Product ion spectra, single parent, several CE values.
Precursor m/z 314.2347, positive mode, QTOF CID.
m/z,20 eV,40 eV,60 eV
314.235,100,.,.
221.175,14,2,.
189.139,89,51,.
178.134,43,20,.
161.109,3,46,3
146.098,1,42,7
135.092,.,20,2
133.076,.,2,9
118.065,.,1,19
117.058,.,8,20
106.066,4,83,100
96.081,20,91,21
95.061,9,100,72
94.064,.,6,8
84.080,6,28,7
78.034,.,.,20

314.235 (C18H28N5+) is most intense at low collision energy but is overtaken by 106.066 (C7H8N+) at high collision energy.
Question: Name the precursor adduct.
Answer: [M+H]+
Question: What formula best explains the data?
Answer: C18H27N5
Question: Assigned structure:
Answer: CN(Cc1nccn1C)C1CCN(CCc2ccccn2)CC1
